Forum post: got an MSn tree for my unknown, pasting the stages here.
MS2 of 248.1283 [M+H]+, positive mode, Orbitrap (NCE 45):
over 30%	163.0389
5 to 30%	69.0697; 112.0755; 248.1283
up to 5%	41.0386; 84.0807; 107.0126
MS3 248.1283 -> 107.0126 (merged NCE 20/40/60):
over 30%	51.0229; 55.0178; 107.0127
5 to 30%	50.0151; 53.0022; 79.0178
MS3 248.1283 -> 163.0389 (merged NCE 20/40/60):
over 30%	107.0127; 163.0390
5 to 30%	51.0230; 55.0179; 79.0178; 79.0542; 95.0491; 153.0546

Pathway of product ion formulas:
C14H18NO3+ -(C8H15NO)-> C6H3O2+
C14H18NO3+ -(C5H11N)-> C9H7O3+
{"formula": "C14H17NO3", "smiles": "O=C(c1ccc2c(c1)OCCO2)N1CCCCC1"}
